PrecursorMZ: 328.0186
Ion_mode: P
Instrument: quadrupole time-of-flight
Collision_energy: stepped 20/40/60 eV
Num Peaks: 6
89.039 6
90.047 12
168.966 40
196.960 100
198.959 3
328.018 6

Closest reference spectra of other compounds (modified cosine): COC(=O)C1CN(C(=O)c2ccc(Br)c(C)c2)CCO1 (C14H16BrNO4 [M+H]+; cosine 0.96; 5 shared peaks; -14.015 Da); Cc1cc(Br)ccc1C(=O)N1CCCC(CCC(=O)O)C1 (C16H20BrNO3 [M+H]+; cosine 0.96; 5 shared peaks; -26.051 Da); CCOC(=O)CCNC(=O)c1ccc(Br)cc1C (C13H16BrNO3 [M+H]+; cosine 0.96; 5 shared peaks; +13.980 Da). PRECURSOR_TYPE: [M+H]+. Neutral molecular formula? C13H14BrNO4. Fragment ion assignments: 196.960 C8H6BrO+; 168.966 C7H6Br+; 90.047 C7H6+; 89.039 C7H5+. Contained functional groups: carboxylic acid; amide; benzene ring; morpholine; aryl bromide. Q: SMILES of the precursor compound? Cc1cc(Br)ccc1C(=O)N1CCOC(C(=O)O)C1.
